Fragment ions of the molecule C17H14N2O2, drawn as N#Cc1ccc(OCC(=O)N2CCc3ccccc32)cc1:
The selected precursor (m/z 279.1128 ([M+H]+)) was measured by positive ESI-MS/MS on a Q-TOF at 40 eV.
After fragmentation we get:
161.0845 15
160.0766 3
146.0613 3
132.0818 23
119.0740 64
118.0660 100
117.0584 7
102.0351 3
91.0553 7
CCS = 171.3
